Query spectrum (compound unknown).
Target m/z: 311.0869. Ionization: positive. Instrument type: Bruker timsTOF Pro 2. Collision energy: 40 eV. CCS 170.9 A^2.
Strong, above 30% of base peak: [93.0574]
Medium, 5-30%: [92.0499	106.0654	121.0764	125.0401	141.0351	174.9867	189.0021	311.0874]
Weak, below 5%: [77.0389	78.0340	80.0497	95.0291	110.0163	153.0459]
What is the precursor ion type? [M+H]+
Precursor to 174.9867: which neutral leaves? C8H12N2
From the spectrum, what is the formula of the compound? C14H15FN2O3S
IHD? 8
Top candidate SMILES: COc1ccc(S(=O)(=O)NCCc2cccnc2)cc1F
